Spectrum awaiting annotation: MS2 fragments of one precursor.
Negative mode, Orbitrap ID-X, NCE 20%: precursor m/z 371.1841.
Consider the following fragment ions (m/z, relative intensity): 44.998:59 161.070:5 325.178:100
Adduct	[M+HCOO]-
Formula	C17H22N6O
Smiles	Cc1nnc2ccc(NCC(c3ccco3)N3CCCCC3)nn12
